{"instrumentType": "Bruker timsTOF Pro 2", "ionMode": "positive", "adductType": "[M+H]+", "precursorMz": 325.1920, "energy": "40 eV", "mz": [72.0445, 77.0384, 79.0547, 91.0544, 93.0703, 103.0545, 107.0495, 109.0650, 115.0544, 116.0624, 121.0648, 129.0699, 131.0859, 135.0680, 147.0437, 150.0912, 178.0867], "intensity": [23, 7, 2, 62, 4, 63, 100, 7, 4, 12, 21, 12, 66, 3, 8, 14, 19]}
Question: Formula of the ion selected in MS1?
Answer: C20H25N2O2+
Question: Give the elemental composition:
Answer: C20H24N2O2
Question: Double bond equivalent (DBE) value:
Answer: 10
Question: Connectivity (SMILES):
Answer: N(Cc1ccccc1OCC(=O)NC)CC1(c2ccccc2)CC1
